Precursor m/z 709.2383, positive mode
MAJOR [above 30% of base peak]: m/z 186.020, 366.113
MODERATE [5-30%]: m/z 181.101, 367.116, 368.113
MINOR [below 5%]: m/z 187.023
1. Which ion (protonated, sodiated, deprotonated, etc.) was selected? [2M+Na]+
2. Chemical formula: C19H21NO3S
3. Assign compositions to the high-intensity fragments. 366.113 C19H21NNaO3S+; 186.020 C5H9NNaO3S+; 181.101 C14H13+
4. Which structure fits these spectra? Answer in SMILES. CC(NC(=O)C1CCS(=O)(=O)C1)(c1ccccc1)c1ccccc1
5. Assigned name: N-(1,1-diphenylethyl)-1,1-dioxo-1lambda6-thiolane-3-carboxamide
6. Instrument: Bruker timsTOF Pro 2
7. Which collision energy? 60 eV
8. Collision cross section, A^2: 259.9
